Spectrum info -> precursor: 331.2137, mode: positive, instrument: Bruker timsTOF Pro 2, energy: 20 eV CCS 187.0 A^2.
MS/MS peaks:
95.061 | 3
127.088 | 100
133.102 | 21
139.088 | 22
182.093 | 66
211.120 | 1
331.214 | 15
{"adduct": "[M+H]+", "formula": "C18H26N4O2", "fragments": "182.093 C8H12N3O2+, 139.088 C7H11N2O+, 133.102 C10H13+, 127.088 C6H11N2O+", "smiles": "COCCn1cc(CNC(=O)NCc2c(C)cc(C)cc2C)cn1"}
